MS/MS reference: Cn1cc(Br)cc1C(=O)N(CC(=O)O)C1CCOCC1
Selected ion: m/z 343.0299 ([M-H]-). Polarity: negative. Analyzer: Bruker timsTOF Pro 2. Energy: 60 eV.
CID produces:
78.9192 100
157.9621 21
143.9479 7
92.0512 4
CCS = 247.9
